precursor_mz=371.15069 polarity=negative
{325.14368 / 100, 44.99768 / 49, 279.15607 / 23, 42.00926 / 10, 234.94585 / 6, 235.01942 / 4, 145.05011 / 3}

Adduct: [M+HCOO]-
Neutral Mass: 326.1525
Formula: C13H22N6O2S
Fragments: 325.14368 C13H21N6O2S-; 42.00926 N3-
Groups: amide; urea; thioether
Smiles: [N-]=[N+]=NCCCNC(=O)CCCCC1SCC2NC(=O)NC21
Name: N-(3-Azidopropyl)biotinamide
Instrument: Orbitrap ID-X
Collision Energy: NCE 20%
